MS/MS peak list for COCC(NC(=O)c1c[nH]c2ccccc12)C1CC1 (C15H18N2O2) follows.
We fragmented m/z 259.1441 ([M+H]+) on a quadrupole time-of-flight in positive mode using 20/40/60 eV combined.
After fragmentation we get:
- over 30%: 144.0448
- 5 to 30%: 116.0496, 89.0384, 116.1071, 259.1446, 67.0541, 99.0805
- up to 5%: 161.0712, 118.0647, 227.1174
Ion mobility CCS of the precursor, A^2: 158.8
